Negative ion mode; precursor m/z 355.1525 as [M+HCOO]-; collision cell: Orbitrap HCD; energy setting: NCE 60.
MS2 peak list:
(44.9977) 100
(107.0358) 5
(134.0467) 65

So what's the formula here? C16H18N6O. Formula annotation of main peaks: 134.0467 C5H4N5-. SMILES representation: CC(NC(=O)CCn1cnc2c(N)ncnc21)c1ccccc1.
